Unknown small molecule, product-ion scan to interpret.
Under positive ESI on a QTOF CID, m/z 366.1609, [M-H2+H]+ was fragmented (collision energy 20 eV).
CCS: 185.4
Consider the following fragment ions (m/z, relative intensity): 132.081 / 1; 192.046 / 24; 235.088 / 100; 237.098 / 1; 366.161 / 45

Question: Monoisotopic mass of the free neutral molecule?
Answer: 367.1696
Question: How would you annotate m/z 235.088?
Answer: C12H12FN2O2+
Question: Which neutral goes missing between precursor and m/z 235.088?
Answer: C9H9N
Question: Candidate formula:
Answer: C21H22FN3O2
Question: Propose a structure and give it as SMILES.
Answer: c1c2c(cc(F)c1C(=O)NCCN1c3ccccc3CC1C)NC(=O)CC2
